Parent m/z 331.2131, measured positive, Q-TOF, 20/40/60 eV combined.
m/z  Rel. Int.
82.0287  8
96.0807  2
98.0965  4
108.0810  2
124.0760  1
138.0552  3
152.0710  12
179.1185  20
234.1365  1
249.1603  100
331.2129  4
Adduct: [M+H]+
Neutral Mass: 330.2056
Fragments: 249.1603 C14H21N2O2+; 179.1185 C10H15N2O+; 152.0710 C8H10NO2+; 98.0965 C6H12N+; 82.0287 C4H4NO+
Formula: C18H26N4O2
Rdbe: 8
Smiles: Cc1cnn(CC2CCCCN2C(=O)c2c(C)noc2C(C)C)c1
Name: 2-[(4-methyl-1H-pyrazol-1-yl)methyl]-1-[3-methyl-5-(propan-2-yl)-1,2-oxazole-4-carbonyl]piperidine
